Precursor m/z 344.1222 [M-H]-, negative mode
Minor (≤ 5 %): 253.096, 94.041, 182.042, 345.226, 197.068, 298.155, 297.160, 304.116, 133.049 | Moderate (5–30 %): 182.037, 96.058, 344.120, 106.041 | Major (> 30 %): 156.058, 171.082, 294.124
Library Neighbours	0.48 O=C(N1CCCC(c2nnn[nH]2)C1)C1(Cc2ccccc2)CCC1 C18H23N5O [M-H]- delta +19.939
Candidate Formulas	C18H17F2N3O2 (+1.7 ppm), C15H24ClN3O2S (+4.9 ppm), C12H20ClN7O3 (-6.2 ppm), C16H25FNO2PS (-9.5 ppm); 66 CHNOPSFCl formulas within 10 ppm
Formula	C18H17F2N3O2
Fragments	294.124 C17H16N3O2-; 171.082 C12H11O-; 156.058 C6H7FN3O-
Rdbe	11
Name	N-{[1-(difluoromethyl)-1H-imidazol-2-yl]methyl}-2-(7-methoxynaphthalen-1-yl)acetamide
Smiles	COc1ccc2cccc(CC(=O)NCc3nccn3C(F)F)c2c1
Instrument	Bruker timsTOF Pro 2
Collision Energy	stepped 20/40/60 eV
Ccs	185.8
